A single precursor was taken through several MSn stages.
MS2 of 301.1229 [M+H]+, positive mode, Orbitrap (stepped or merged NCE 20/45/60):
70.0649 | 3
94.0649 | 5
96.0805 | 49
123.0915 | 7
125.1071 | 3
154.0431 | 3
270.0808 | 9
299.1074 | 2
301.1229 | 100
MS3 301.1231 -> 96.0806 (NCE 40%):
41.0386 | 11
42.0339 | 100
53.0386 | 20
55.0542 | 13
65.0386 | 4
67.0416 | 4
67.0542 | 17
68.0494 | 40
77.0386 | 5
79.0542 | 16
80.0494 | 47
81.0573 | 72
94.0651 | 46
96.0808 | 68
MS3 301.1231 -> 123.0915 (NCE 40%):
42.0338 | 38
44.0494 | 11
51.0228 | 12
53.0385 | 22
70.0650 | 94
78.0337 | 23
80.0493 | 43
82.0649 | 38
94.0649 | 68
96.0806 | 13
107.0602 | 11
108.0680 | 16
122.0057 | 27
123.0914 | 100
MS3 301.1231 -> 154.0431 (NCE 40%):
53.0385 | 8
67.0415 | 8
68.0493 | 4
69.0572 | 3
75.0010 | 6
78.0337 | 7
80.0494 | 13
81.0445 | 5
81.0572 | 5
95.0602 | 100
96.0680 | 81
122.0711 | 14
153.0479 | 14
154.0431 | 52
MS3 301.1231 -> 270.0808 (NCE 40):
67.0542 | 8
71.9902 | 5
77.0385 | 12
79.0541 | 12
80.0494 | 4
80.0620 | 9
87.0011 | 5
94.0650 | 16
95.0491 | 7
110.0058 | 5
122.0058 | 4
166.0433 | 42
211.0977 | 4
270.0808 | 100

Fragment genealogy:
C14H17N6S+ -(C8H7N5S)-> C6H10N+
C14H17N6S+ -(CH5N)-> C13H12N5S+
formula: C14H16N6S
smiles: CN1CCC(c2nnc3sc(-c4ccncc4)nn23)CC1
